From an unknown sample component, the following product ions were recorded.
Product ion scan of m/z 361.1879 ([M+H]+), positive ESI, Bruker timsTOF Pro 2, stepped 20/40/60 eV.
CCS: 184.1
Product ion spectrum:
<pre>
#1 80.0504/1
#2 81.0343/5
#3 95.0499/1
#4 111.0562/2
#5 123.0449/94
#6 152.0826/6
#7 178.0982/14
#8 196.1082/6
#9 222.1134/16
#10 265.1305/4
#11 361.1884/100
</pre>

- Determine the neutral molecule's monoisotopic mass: 360.1798
- Report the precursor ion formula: C18H25N4O4+
- Assign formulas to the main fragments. 265.1305 C12H17N4O3+; 222.1134 C12H16NO3+; 196.1082 C9H14N3O2+; 178.0982 C9H12N3O+; 152.0826 C7H10N3O+; 123.0449 C7H7O2+; 81.0343 C5H5O+
- m/z 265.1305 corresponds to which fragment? C12H17N4O3+
- Precursor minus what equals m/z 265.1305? C6H8O
- So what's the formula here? C18H24N4O4
- double_bond_equivalents: 9
- Substructures: amide, aniline nitrogen, morpholine, furan
- SMILES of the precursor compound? Cc1cc(C(=O)N2CCOC(CN(C)c3nccn(C)c3=O)C2)c(C)o1
